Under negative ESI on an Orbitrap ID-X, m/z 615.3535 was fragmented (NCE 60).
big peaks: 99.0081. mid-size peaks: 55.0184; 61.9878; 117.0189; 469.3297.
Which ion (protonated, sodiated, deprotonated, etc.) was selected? [M+HCOO]-. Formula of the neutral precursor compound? C34H50O7. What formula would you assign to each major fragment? 117.0189 C4H5O4-; 99.0081 C4H3O3-; 55.0184 C3H3O-. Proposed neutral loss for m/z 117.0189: C31H46O5. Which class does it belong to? Triterpenoids. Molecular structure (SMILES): CC1(C(=O)O)CCC2(C)CCC3(C)C(=CC(=O)C4C5(C)CCC(OC(=O)CCC(=O)O)C(C)(C)C5CCC43C)C2C1. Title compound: carbenoxolone.
